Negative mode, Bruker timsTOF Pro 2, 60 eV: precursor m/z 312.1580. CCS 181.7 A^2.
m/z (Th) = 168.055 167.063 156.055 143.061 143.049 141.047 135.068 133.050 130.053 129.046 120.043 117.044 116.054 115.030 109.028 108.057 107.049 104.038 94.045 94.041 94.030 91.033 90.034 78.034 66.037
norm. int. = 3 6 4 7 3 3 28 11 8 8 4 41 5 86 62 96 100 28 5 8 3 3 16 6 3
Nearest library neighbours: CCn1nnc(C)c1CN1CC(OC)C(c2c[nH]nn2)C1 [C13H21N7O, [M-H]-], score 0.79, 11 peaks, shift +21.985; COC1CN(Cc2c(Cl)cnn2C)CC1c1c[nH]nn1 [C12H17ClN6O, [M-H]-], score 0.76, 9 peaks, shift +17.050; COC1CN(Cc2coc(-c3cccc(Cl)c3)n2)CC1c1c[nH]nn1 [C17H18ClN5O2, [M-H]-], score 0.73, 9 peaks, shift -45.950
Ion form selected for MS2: [M-H]-
Formulas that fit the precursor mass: C15H19N7O (+0.5 ppm), C13H28ClNO5 (-1.0 ppm), C9H21F2N7O3 (-6.8 ppm); 26 CHNOPSFCl formulas within 10 ppm
Q: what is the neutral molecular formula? C15H19N7O
What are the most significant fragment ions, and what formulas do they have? 135.068 C6H7N4-; 133.050 C6H5N4-; 129.046 C8H5N2-; 117.044 C7H5N2-; 115.030 C7H3N2-; 108.057 C5H6N3-; 104.038 C6H4N2-; 94.041 C4H4N3-
Resolved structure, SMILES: n1nn(C)c2ccc(CN3CC(OC)C(c4c[nH]nn4)C3)cc12
